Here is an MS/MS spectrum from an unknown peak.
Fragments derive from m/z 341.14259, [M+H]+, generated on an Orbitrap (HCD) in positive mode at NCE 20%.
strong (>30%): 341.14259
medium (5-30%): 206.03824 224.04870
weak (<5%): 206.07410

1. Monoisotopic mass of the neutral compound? 340.1358
2. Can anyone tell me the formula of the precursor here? C18H21N4OS+
3. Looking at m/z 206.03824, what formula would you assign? C9H8N3OS+
4. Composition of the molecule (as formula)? C18H20N4OS
5. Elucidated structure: Cc1nc(C)c(-c2cc(C(=O)NCCCc3ccccc3)n[nH]2)s1
6. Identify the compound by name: 3-(2,4-dimethylthiazol-5-yl)-N-(3-phenylpropyl)-1H-pyrazole-5-carboxamide
